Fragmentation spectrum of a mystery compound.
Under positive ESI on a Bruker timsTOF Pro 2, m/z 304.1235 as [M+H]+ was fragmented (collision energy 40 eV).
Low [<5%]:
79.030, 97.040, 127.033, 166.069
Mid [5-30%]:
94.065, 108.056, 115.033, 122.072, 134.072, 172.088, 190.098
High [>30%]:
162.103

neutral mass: 303.1154
precursor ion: C14H18N5OS+
fragments: 190.098 C10H12N3O+, 162.103 C9H12N3+, 134.072 C7H8N3+, 115.033 C4H7N2S+, 108.056 C5H6N3+
formula: C14H17N5OS
rdbe: 9
groups: amide, aniline nitrogen, piperidine, thiazole
smiles: Cc1cnc(NC(=O)C2CCCN(c3cnccn3)C2)s1
name: N-(5-methyl-1,3-thiazol-2-yl)-1-(pyrazin-2-yl)piperidine-3-carboxamide
